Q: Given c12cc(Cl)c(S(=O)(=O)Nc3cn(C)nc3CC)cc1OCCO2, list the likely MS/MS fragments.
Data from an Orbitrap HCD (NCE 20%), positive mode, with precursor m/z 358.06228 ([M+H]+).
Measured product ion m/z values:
70.05219 ... 2
84.06781 ... 2
124.08646 ... 28
125.09428 ... 13
358.06195 ... 100
